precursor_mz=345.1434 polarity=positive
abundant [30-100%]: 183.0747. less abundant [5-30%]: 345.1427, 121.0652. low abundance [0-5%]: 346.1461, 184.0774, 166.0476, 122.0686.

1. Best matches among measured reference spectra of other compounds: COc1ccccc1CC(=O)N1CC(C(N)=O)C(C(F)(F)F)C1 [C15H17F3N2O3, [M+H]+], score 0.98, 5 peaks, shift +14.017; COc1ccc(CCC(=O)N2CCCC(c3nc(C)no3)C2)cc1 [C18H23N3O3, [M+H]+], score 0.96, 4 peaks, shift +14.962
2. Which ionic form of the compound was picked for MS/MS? [M+H]+
3. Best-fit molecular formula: C16H19F3N2O3
4. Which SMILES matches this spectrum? COc1ccc(CCC(=O)N2CC(C(N)=O)C(C(F)(F)F)C2)cc1
5. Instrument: Bruker timsTOF Pro 2
6. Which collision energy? 20 eV
